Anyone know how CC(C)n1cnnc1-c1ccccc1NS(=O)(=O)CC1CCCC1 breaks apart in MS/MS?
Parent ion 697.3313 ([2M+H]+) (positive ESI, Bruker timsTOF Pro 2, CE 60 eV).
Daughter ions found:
s (above 30% of base peak) at m/z 160.0751,161.0826 [C8H9N4+].
m (5-30%) at m/z 201.1143 [C11H13N4+],202.1221,203.1291 [C11H15N4+].
CCS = 261.3
